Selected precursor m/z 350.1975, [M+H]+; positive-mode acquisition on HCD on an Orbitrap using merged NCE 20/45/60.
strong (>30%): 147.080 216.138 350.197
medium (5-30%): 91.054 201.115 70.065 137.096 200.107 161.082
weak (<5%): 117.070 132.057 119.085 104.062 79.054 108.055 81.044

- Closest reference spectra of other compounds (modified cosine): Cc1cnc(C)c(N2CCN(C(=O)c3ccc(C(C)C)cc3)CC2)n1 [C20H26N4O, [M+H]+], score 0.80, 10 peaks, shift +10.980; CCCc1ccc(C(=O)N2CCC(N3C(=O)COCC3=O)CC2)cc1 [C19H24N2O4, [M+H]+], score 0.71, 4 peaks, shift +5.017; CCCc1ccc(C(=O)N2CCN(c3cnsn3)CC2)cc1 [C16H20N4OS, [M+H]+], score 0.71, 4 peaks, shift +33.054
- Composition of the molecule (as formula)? C20H23N5O
- Write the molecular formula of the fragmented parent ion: C20H24N5O+
- Proposed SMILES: CC(C)c1ccc(C(=O)N2CCN(c3cccc4nncn34)CC2)cc1
- Proper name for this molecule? 1-[4-(propan-2-yl)benzoyl]-4-{[1,2,4]triazolo[4,3-a]pyridin-5-yl}piperazine
